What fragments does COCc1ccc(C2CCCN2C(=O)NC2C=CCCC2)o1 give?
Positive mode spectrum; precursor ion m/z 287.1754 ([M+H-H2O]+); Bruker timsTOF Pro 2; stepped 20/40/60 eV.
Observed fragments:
[140.1073,1.00](C8H14NO+)  [217.0975,0.54](C12H13N2O2+)  [189.1031,0.50](C11H13N2O+)  [199.0871,0.44](C12H11N2O+)  [287.1753,0.40](C17H23N2O2+)  [259.1812,0.30](C16H23N2O+)  [99.0556,0.24](C4H7N2O+)  [120.0812,0.24](C8H10N+)  [91.0545,0.21](C7H7+)  [97.0653,0.20](C6H9O+)  [119.0859,0.15](C9H11+)  [171.0920,0.15](C11H11N2+)  [147.0439,0.14](C9H7O2+)  [156.0688,0.13](C10H8N2+)  [163.1236,0.11](C10H15N2+)  [105.0701,0.11](C8H9+)  [69.0694,0.10](C5H9+)  [191.1183,0.10](C11H15N2O+)  [131.0727,0.09](C9H9N+)
